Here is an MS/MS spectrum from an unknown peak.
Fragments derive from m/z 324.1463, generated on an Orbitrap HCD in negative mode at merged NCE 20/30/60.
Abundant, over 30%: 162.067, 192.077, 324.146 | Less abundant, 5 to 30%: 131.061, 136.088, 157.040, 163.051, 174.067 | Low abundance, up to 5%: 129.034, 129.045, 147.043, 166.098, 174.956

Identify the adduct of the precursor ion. [M-H]-. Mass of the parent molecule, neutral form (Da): 325.1539. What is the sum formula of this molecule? C17H19N5O2. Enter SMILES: O=C(Cc1ccc2cn[nH]c2c1)Nc1cc(C2CCOCC2)[nH]n1.
